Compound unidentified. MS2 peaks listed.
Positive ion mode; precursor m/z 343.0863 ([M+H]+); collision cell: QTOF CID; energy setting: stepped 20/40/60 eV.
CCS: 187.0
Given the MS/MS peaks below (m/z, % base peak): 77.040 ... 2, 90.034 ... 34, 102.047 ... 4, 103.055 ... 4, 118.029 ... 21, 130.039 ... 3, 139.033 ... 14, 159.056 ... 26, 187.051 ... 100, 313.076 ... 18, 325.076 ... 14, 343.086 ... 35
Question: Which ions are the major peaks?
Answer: 325.076 C16H13N4O2S+, 313.076 C15H13N4O2S+, 187.051 C10H7N2O2+, 159.056 C9H7N2O+, 139.033 C6H7N2S+, 118.029 C7H4NO+, 90.034 C6H4N+
Question: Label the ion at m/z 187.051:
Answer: C10H7N2O2+
Question: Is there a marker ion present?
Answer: 77.040 = phenyl
Question: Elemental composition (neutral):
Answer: C16H14N4O3S
Question: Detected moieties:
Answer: amide, benzene ring, thiazole
Question: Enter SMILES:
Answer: c1ccc(C(=O)Nc2nc3c(s2)COCC3)cc1-c1nnc(C)o1
